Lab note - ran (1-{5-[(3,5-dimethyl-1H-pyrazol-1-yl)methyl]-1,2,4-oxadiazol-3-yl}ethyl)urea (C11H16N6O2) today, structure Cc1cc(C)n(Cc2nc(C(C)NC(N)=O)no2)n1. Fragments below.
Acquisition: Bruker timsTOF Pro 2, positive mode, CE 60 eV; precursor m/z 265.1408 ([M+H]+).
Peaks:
TALL: 109.077, 68.050 | MEDIUM: 92.049, 82.065, 80.049, 79.054, 77.038 | SHORT: 81.069, 65.039
